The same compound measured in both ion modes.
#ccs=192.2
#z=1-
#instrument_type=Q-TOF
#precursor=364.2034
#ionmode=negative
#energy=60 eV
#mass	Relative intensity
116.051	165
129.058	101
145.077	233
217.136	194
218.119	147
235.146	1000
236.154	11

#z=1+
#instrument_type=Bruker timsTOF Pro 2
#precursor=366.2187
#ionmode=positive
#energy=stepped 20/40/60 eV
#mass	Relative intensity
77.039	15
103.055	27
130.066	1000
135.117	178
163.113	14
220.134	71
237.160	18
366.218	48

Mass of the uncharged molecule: 365.2107 from 364.2034 as [M-H]-; 365.2114 from 366.2187 as [M+H]+.
Formula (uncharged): C22H27N3O2. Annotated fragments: from the [M+H]+ precursor, 220.134 C13H18NO2+, 135.117 C10H15+, 130.066 C9H8N+. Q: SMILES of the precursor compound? O=C(CNC(=O)C12CC3CC(CC(C3)C1)C2)NCc1cc2ccccc2[nH]1.
